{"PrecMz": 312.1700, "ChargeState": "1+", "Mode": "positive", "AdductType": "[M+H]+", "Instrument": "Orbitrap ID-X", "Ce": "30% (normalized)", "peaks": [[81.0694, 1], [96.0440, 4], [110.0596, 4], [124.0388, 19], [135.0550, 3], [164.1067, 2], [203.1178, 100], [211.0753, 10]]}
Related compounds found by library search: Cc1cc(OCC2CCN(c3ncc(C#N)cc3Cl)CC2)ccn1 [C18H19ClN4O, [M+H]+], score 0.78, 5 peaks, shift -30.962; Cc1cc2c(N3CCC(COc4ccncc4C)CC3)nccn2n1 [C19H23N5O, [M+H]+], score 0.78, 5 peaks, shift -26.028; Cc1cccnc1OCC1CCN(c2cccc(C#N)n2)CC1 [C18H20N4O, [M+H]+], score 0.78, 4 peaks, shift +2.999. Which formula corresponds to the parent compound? C18H21N3O2. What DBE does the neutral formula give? 10. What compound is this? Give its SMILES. Cc1cc(OCC2CCN(C(=O)c3ccccn3)CC2)ccn1.
